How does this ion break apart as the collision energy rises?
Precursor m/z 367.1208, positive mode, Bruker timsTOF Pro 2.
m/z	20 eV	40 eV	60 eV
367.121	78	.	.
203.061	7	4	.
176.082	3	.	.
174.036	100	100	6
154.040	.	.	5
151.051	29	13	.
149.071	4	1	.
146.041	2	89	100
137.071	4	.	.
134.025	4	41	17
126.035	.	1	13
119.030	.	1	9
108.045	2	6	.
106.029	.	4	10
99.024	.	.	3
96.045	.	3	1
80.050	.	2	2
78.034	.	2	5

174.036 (C10H5FNO+) is most intense at low collision energy but is overtaken by 146.041 (C9H5FN+) at high collision energy.
{"adduct": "[M+H]+", "fragments": "174.036 C10H5FNO+, 146.041 C9H5FN+", "formula": "C19H15FN4O3", "smiles": "NC(=O)c1ncoc1C1C2CC1N(C(=O)c1cnc3ccc(F)cc3c1)C2", "name": "5-[2-(6-fluoroquinoline-3-carbonyl)-2-azabicyclo[2.1.1]hexan-5-yl]-1,3-oxazole-4-carboxamide"}
